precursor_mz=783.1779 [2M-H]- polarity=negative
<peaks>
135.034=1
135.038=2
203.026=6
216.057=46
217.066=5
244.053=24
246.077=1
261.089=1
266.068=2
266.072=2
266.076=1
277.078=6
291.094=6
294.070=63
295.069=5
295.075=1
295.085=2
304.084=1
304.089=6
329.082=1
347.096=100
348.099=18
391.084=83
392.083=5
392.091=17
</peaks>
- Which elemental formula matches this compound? C20H13FN4O4
- Which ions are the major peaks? 304.089 C18H11FN3O-, 216.057 C14H6N3-
- Which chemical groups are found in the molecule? carboxylic acid, lactam, benzene ring, aryl fluoride
- Propose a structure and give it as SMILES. O=C1CCC2(C(=O)O)N1c1cc(F)ccc1-c1nc(=O)c(-c3ccccc3)nn12
- Instrument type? Bruker timsTOF Pro 2
- Which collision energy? stepped 20/40/60 eV
- CCS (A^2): 266.1
